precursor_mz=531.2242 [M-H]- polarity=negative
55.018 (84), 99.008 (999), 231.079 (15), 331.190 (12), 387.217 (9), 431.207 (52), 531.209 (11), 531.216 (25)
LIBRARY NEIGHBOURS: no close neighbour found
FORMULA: C28H36O10
PRECURSOR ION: C28H35O10-
FRAGMENTS: 431.207 C24H31O7-, 99.008 C4H3O3-, 55.018 C3H3O-
SMILES: C=C1CCC2C(C)(COC(=O)CCC(=O)O)C(OC(=O)CCC(=O)O)CCC2(C)C1C=CC1=CCOC1=O
NAME: Dehydroandrographolide succinate
INSTRUMENT: Orbitrap ID-X
COLLISION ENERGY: NCE 20/30/60 merged
